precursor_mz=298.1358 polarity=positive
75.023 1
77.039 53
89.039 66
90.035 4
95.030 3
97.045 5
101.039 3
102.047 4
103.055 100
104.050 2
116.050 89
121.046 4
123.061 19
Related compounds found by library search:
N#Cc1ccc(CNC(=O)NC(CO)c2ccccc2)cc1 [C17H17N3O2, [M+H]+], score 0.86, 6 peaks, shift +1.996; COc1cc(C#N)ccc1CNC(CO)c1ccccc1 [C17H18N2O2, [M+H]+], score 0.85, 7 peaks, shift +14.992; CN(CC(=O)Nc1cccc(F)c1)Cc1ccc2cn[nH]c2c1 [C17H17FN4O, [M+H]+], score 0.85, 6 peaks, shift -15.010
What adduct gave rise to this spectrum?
[M+H]+
Formulas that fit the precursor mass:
C17H16FN3O (+2.6 ppm), C9H23N5O2S2 (-2.7 ppm), C15H21FNO2P (-2.9 ppm), C20H15N3 (+6.5 ppm), C12H16F5N3 (+7.0 ppm); 25 CHNOPSFCl formulas within 10 ppm
Which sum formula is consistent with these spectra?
C17H16FN3O
Formula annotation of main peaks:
123.061 C8H8F+, 103.055 C8H7+, 97.045 C6H6F+
What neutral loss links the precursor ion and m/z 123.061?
C9H9N3O
What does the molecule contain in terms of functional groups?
nitrile; urea; benzene ring; aryl fluoride
Output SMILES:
C(Cc1cccc(F)c1)NC(=O)NCc1ccc(C#N)cc1
Instrument:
Bruker timsTOF Pro 2
CE:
60 eV
CCS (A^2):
171.2
